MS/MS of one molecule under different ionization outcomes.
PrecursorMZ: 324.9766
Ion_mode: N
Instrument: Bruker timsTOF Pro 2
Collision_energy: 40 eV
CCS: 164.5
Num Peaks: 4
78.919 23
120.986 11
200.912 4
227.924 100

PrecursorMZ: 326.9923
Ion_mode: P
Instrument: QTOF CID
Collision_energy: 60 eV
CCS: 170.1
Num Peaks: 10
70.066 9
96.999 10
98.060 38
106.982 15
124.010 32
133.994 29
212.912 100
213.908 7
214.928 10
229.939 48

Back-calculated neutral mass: 325.9839 from 324.9766 as [M-H]-; 325.9850 from 326.9923 as [M+H]+.
Question: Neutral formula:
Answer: C11H11BrN4OS
Question: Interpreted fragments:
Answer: from the [M+H]+ precursor, 229.939 C6H5BrN3S+, 214.928 C6H4BrN2S+, 212.912 C6H2BrN2S+, 133.994 C6H2N2S+, 98.060 C5H8NO+
Question: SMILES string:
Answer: CN1CC(Nc2ncnc3cc(Br)sc23)CC1=O
